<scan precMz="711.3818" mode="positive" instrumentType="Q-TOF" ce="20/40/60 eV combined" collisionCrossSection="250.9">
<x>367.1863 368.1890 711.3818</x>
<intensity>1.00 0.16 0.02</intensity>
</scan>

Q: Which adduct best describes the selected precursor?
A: [2M+Na]+
Q: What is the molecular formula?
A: C17H24N6O2
